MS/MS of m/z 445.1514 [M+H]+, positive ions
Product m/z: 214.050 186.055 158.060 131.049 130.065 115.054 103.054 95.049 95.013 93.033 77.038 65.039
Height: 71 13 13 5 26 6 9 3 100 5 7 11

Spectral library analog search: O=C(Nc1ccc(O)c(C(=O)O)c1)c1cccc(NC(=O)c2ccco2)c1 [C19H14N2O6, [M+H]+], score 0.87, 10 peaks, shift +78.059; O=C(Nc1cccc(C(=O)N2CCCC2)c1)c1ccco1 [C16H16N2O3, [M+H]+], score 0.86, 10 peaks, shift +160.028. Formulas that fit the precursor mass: C11H25ClF4N8O2S (-1.0 ppm), C24H20N4O5 (+1.7 ppm), C14H27F3O12 (-3.0 ppm); 128 CHNOPSFCl formulas within 5 ppm. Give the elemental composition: C24H20N4O5. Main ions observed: 186.055 C11H8NO2+; 158.060 C10H8NO+; 130.065 C9H8N+; 95.013 C5H3O2+; 65.039 C5H5+. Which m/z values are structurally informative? 77.038 = phenyl. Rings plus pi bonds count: 17. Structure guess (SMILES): CCCN1C(=O)COc2ccc(-c3noc(-c4cccc(NC(=O)c5ccco5)c4)n3)cc21. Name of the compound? N-{3-[3-(3-OXO-4-PROPYL-3,4-DIHYDRO-2H-1,4-BENZOXAZIN-6-YL)-1,2,4-OXADIAZOL-5-YL]PHENYL}FURAN-2-CARBOXAMIDE. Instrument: Orbitrap ID-X, MSn scans merged into one pseudo-MS2. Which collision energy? merged NCE 15/20/40/60.
